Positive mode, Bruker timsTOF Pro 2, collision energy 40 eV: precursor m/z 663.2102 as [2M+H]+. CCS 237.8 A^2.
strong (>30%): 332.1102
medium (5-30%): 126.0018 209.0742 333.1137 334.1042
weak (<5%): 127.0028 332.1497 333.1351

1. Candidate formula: C13H21N3O3S2
2. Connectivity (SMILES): CCCS(=O)(=O)NC1CCN(C(=O)c2csnc2C)CC1
